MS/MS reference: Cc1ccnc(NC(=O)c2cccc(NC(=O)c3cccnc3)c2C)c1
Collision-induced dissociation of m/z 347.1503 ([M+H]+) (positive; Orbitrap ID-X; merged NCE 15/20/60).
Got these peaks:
m/z 65.0384; 3 | 78.0336; 6 | 79.0540; 6 | 92.0492; 3 | 104.0492; 3 | 106.0285; 39 | 107.0489; 6 | 110.0598; 17 | 132.0442; 2 | 160.0390; 8 | 211.0863; 18 | 220.0868; 3 | 221.0708; 3 | 239.0814; 31 | 329.1393; 13 | 347.1497; 100.
